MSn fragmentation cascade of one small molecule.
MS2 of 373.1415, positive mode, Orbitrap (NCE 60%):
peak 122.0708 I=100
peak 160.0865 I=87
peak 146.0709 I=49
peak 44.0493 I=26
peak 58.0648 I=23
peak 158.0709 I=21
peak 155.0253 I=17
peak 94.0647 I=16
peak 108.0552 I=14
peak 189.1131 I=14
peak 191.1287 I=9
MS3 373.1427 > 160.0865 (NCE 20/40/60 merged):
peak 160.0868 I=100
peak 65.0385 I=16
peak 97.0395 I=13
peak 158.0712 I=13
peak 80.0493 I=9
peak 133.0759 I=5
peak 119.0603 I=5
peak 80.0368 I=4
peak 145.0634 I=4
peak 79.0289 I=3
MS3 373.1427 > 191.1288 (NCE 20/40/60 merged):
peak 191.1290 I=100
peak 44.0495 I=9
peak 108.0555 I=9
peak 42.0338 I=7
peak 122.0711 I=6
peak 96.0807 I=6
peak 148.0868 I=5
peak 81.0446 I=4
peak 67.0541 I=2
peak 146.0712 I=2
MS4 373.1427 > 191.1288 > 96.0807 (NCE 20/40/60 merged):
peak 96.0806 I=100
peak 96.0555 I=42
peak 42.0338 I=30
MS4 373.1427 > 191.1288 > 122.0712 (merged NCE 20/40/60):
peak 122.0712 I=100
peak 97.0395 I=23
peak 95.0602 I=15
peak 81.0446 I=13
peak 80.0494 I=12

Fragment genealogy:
C19H22ClN4O2+ -(C10H12ClNO2)-> C9H10N3+
C19H22ClN4O2+ -(C9H7ClO2)-> C10H15N4+ -(C4H5N3)-> C6H10N+
C19H22ClN4O2+ -(C9H7ClO2)-> C10H15N4+ -(C4H7N)-> C6H8N3+
By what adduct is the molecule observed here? [M+H]+
What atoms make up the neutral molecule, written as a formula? C19H21ClN4O2
What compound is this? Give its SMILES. Cc1cc(OCC(=O)N2CC3CN(c4ncccn4)CC3C2)ccc1Cl
What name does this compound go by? 2-(4-chloro-3-methylphenoxy)-1-[5-(pyrimidin-2-yl)-octahydropyrrolo[3,4-c]pyrrol-2-yl]ethan-1-one
